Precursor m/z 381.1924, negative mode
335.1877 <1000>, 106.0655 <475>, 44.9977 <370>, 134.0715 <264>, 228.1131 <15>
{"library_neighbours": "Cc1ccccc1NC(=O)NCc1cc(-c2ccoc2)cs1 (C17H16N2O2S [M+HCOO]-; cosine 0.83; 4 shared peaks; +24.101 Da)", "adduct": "[M+HCOO]-", "formula": "C20H24N4O", "fragments": "134.0715 C7H8N3-, 106.0655 C7H8N-", "groups": "amide; benzene ring; piperidine", "smiles": "Cc1cccc(NC(=O)C2CCN(c3ccc(C4CC4)nn3)CC2)c1", "name": "1-(6-cyclopropylpyridazin-3-yl)-N-(3-methylphenyl)piperidine-4-carboxamide", "instrument": "Orbitrap ID-X", "collision_energy": "merged NCE 15/20/60"}
